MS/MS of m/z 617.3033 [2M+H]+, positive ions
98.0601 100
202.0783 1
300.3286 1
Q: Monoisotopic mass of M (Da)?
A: 308.1485
Q: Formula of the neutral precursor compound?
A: C14H20N4O4
Q: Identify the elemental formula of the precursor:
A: C28H41N8O8+
Q: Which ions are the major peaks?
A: 98.0601 C5H8NO+
Q: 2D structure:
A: Cc1noc(C2C(C)OCCN2C(=O)C2CCC(=O)N2C)n1
Q: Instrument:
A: Bruker timsTOF Pro 2
Q: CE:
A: 60 eV
Q: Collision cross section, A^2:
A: 237.1
